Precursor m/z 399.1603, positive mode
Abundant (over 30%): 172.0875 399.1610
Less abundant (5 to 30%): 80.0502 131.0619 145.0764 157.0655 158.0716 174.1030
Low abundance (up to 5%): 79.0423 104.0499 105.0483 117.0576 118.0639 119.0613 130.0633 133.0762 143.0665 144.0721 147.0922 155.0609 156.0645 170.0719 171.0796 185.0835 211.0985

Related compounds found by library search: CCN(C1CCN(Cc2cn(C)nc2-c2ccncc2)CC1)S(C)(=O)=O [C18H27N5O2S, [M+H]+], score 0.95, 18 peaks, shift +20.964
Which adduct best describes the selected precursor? [M+H]+
Which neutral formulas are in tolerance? C19H22N6O2S (+1.3 ppm), C9H26ClF2N8O3P (+2.0 ppm), C16H28F2N2O3S2 (+5.2 ppm), C25H28Cl2 (-9.5 ppm); 138 CHNOPSFCl formulas within 10 ppm
What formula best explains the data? C19H22N6O2S
Fragment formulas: 174.1030 C10H12N3+, 172.0875 C10H10N3+, 80.0502 C5H6N+
Identify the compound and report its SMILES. Cn1cc(CN2CCN(S(=O)(=O)c3cccnc3)CC2)c(-c2ccncc2)n1
Instrument: Bruker timsTOF Pro 2
Which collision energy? stepped 20/40/60 eV
CCS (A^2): 189.7
